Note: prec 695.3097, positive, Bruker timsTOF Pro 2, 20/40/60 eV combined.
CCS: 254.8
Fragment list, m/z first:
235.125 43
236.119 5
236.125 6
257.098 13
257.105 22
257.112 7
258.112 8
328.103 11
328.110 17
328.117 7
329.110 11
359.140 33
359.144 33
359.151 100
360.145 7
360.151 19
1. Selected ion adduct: [2M+Na]+
2. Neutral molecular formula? C16H21FN4O3
3. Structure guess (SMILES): CNC(=O)NC(=O)CN1CCC(C(=O)Nc2ccc(F)cc2)CC1
